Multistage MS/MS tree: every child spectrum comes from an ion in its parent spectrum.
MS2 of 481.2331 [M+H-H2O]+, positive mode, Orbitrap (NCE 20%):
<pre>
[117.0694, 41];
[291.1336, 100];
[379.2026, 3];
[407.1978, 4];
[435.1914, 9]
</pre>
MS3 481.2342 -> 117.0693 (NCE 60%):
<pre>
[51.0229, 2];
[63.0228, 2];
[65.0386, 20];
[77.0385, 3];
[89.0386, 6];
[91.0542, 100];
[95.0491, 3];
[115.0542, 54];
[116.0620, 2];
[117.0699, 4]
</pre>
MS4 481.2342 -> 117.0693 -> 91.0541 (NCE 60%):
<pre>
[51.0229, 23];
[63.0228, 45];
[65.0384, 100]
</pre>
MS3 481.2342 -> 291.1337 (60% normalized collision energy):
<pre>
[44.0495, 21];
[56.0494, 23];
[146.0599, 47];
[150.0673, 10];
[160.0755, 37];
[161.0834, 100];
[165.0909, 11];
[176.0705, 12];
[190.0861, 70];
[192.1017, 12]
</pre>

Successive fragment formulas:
C27H33N2O6+ -(C18H24N2O6)-> C9H9+ -(C2H2)-> C7H7+
C27H33N2O6+ -(C12H14O2)-> C15H19N2O4+
Formula: C27H34N2O7
Class: Organic acids and derivatives > Carboxylic acids and derivatives > Amino acids, peptides, and analogues
Smiles: CCOC(=O)C(CCc1ccccc1)NC(C)C(=O)N1Cc2cc(OC)c(OC)cc2CC1C(=O)O
Name: Moexipril
